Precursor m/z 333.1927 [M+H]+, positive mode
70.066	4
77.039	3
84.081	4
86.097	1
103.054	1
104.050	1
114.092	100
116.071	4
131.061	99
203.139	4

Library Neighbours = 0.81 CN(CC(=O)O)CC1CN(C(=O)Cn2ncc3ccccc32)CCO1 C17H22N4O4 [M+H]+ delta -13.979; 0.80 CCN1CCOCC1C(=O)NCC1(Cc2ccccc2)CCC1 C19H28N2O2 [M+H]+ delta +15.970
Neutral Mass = 332.1848
Formula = C17H24N4O3
Diagnostic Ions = 77.039 = phenyl
Smiles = COC(=O)CN(CCN1CCOCC1)Cc1ccc2cn[nH]c2c1
Instrument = Bruker timsTOF Pro 2
Collision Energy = 40 eV
Ccs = 175.7
